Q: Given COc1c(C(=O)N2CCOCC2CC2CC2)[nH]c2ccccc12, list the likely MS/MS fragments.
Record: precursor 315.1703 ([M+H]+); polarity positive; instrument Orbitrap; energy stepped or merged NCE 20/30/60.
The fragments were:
SMALL [below 5%]	104.0492,117.0571,128.0493,149.0470,177.0422,217.0976,259.1080
MEDIUM [5-30%]	91.0539,118.0649,146.0599,315.1709
LARGE [above 30% of base peak]	174.0551
